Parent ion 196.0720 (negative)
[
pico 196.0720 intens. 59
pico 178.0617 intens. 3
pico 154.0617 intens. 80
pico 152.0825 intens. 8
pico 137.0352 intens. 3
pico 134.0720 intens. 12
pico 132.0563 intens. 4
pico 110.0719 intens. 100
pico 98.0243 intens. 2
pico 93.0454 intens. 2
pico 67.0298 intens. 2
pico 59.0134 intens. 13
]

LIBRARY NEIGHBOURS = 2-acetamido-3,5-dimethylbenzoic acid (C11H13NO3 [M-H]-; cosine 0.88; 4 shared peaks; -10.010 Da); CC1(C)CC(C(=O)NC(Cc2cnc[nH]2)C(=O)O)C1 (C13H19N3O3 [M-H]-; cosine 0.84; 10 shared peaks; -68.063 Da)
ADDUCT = [M-H]-
NEUTRAL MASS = 197.0800
FORMULA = C8H11N3O3
CLASS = Organic acids and derivatives > Carboxylic acids and derivatives > Amino acids, peptides, and analogues
NP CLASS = Amino acids and Peptides / Small peptides / Dipeptides
GROUPS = carboxylic acid; amide; imidazole
SMILES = CC(=O)NC(Cc1cnc[nH]1)C(=O)O
NAME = N-Acetyl-L-histidine
INSTRUMENT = Orbitrap ID-X
COLLISION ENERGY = NCE 20%
